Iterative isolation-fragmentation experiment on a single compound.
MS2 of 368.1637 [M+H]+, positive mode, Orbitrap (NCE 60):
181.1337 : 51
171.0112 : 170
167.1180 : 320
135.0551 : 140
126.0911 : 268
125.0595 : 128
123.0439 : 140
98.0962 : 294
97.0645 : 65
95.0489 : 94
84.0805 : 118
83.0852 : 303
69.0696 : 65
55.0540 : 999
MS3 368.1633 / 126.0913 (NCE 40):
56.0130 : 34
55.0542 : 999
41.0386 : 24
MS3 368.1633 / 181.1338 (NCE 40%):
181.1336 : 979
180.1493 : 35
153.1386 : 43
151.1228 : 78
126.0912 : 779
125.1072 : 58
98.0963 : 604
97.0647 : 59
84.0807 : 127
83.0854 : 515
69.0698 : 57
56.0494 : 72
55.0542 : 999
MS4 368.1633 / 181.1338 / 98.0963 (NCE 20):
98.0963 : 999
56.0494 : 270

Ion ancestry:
C17H26N3O4S+, minus C10H14N2O3S gives C7H12NO+
C17H26N3O4S+, minus C7H9NO3S gives C10H17N2O+, minus C4H5NO gives C6H12N+
FORMULA	C17H25N3O4S
SMILES	COc1ccc(S(=O)(=O)N2CC(NC(=O)N3CCC(C)CC3)C2)cc1
